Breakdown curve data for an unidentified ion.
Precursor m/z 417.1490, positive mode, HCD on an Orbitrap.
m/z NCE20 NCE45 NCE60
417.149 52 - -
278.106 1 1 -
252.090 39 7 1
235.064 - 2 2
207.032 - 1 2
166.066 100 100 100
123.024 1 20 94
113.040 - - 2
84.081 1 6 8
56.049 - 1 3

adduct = [M+H]+
formula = C21H22ClFN4O2
class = Benzenoids > Benzene and substituted derivatives > Benzoic acids and derivatives
smiles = O=C(NCCN1CCC(n2c(=O)[nH]c3cc(Cl)ccc32)CC1)c1ccc(F)cc1
name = Halopemide
